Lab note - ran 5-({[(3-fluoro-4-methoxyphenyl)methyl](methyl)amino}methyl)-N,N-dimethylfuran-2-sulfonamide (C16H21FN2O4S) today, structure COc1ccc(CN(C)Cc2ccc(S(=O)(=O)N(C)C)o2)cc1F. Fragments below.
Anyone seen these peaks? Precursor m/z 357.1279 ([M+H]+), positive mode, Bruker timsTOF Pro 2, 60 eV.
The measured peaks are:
77.0400: 0.16
91.0554: 0.03
96.0383: 0.09 [C6H5F+]
105.0344: 0.15
109.0461: 0.06 [C7H6F+]
124.0330: 0.06 [C7H5FO+]
124.0769: 0.06
139.0561: 1.00 [C8H8FO+]
